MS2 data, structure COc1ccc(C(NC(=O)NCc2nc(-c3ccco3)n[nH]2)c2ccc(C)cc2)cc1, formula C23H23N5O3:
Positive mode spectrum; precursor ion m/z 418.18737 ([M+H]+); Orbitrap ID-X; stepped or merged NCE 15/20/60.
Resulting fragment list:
ABUNDANT [> 30 %]: [211.11189 [C15H15O+]]
LESS ABUNDANT [5–30 %]: [168.09331 [C13H12+]	179.08557 [C14H11+]	181.06474	196.08820 [C14H12O+]]
LOW ABUNDANCE [≤ 5 %]: [153.06978	165.06989 [C13H9+]	180.09330 [C14H12+]]
